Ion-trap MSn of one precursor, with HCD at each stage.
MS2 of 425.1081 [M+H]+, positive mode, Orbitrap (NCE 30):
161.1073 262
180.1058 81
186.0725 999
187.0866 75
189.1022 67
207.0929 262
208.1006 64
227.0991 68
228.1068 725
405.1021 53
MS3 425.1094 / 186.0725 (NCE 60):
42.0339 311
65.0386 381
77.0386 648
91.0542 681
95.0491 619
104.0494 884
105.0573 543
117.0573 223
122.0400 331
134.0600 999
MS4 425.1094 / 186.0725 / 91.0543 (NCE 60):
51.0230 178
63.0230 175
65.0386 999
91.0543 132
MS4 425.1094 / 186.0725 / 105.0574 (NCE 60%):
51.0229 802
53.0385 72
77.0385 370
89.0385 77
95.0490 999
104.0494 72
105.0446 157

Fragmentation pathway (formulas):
C18H19F2N4O4S+, minus C9H9N3O3S gives C9H10F2NO+, minus C2H3F2O gives C7H7N+
1. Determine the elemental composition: C18H18F2N4O4S
2. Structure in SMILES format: N1(S(=O)(=O)c2ccc3[nH]c(=O)[nH]c3c2)CCN(c2ccccc2OC(F)F)CC1
